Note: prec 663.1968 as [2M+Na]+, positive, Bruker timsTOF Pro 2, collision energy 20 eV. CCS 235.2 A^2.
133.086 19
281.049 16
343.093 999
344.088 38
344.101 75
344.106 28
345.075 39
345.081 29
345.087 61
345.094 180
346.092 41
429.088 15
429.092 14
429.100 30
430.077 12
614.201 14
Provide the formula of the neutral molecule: C15H17ClN4O2.
